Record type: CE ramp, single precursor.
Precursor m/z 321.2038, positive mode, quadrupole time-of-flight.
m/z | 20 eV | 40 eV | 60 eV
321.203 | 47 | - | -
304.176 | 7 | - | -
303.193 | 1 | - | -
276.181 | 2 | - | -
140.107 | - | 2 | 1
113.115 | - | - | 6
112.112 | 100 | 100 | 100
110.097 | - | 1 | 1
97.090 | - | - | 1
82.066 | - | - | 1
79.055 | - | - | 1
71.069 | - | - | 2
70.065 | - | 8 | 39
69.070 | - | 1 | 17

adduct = [M+H]+
formula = C15H24N6O2
smiles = Cc1nnc2n1CC(C(N)=O)N(C(=O)CN1CCC(C)CC1)C2
